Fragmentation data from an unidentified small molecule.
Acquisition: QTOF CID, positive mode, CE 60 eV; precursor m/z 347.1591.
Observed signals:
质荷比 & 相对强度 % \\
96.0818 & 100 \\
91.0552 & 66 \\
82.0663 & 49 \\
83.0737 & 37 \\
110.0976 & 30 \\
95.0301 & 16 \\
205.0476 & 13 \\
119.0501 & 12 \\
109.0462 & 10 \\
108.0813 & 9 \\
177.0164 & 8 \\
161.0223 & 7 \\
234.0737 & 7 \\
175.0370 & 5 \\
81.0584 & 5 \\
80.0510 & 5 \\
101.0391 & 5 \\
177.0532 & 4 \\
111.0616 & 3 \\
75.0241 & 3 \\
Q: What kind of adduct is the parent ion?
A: [M+H]+
Q: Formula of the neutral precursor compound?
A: C16H21F3N2O3
Q: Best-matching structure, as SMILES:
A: CC(=O)NC1CCN(CCOc2ccc(OC(F)(F)F)cc2)CC1
Q: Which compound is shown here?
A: N-(1-{2-[4-(trifluoromethoxy)phenoxy]ethyl}piperidin-4-yl)acetamide
